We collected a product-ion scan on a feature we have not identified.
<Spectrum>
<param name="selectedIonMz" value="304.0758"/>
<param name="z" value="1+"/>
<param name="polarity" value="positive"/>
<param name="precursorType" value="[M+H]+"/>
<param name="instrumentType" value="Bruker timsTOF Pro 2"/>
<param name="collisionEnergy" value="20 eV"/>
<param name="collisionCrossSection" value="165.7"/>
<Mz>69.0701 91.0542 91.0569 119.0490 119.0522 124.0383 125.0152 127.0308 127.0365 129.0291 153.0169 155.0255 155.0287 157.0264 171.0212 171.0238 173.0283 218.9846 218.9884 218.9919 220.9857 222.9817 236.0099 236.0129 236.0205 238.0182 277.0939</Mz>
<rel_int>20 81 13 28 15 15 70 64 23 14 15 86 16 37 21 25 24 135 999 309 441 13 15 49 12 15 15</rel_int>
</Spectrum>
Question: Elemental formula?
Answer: C13H18ClNO3S
Question: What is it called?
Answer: 5-chloro-N-cyclopentyl-2-methoxy-4-methylbenzene-1-sulfonamide
Question: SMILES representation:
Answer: COc1cc(C)c(Cl)cc1S(=O)(=O)NC1CCCC1
